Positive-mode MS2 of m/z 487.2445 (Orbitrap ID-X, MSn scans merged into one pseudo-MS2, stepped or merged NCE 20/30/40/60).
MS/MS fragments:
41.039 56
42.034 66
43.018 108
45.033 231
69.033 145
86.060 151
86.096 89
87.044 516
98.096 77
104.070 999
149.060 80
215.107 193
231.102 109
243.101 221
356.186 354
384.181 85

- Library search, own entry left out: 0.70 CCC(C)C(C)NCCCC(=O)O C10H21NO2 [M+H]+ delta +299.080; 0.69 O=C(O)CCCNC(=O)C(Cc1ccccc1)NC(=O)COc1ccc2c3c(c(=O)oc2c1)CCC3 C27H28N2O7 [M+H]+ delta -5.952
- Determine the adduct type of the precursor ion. [M+H]+
- What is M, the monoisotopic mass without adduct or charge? 486.2366
- Formulas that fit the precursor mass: C13H33F3N8O8 (-0.2 ppm), C22H31ClN10O (+0.3 ppm), C26H34N2O7 (+1.3 ppm), C20H35F4N4O3P (-2.2 ppm); 101 CHNOPSFCl formulas within 5 ppm
- Suggest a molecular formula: C26H34N2O7
- Fingerprint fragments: 86.096 = leucine/isoleucine immonium
- Annotated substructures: carboxylic acid; amide; benzene ring
- Predicted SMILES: Cc1c(OCC(=O)NC(CC(C)C)C(=O)NCCCC(=O)O)ccc2c3c(c(=O)oc12)CCCC3
- Best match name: EiM07-17383
